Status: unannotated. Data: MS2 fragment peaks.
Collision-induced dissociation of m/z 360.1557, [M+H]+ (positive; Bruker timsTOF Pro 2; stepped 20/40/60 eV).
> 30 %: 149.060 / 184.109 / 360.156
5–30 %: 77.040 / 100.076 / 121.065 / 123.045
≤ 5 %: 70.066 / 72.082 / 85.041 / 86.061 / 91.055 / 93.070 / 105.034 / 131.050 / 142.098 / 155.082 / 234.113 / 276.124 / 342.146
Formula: C18H21N3O5
Smiles: Cc1nnc(C2CN(C(=O)Cc3ccc4c(c3)OCCO4)CC(C)O2)o1
